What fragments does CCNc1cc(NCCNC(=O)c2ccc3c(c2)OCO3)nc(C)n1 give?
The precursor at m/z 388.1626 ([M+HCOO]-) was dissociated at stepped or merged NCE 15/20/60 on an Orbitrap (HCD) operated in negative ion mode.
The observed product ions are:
41.9980 3
44.9976 100
123.0670 3
151.0981 28
342.1571 52
